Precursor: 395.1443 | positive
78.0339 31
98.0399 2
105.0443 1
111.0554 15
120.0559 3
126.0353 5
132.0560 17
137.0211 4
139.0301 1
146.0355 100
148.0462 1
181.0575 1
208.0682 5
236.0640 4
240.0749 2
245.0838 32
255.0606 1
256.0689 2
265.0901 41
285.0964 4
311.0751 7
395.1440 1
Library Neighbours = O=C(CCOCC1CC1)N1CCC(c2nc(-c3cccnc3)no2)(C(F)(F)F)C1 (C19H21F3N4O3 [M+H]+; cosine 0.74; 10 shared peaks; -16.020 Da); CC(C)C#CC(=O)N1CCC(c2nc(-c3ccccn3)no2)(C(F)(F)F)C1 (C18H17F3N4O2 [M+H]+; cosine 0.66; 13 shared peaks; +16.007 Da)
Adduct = [M+H]+
Formula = C17H17F3N6O2
Precursor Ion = C17H18F3N6O2+
Smiles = N#CCCCNC(=O)N1CCC(c2nc(-c3ccccn3)no2)(C(F)(F)F)C1
Name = N-(3-cyanopropyl)-3-[3-(pyridin-2-yl)-1,2,4-oxadiazol-5-yl]-3-(trifluoromethyl)pyrrolidine-1-carboxamide
Instrument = Bruker timsTOF Pro 2
Collision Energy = 40 eV
Ccs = 181.6
